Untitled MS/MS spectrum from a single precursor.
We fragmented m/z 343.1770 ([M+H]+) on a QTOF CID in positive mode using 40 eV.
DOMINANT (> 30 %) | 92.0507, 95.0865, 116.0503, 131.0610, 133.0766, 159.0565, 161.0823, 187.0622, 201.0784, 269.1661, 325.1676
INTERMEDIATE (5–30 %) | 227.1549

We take [M+H]+, so the intact neutral weighs 343.1770 - 1.0073 = 342.1697 Da.
Candidate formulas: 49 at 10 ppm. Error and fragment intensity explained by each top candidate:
C18H22N4O3 +1.6 ppm, 100%
C12H23N8O2P +4.6 ppm, 88%
C16H19FN8 -5.7 ppm, 81%
The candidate C18H22N4O3 wins on explained fragment intensity; error +1.6 ppm, RDBE 10.
Fragment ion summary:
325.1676 C18H21N4O2+, loss of water (H2O)
201.0784 C10H9N4O+, loss of C8H14O2
187.0622 C9H7N4O+, loss of C9H16O2
161.0823 C8H9N4+, loss of C10H14O3
116.0503 C8H6N+, loss of C10H17N3O3
95.0865 C7H11+, loss of C11H12N4O3
92.0507 C6H6N+, loss of C12H17N3O3
Identified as O=C(CC1(C(=O)O)CCCCCC1)Nc1cccc(-n2ccnn2)c1 (molecular formula C18H22N4O3).
